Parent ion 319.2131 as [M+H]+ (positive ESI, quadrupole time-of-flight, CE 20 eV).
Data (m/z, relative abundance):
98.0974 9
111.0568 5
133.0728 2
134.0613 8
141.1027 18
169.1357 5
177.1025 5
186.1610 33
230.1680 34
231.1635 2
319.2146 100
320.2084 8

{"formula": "C17H26N4O2", "groups": "amide; urea; pyridine; piperazine", "smiles": "C(Cc1ccncc1)C(=O)N1CCN(C(=O)N(C)C)CC1(C)C"}
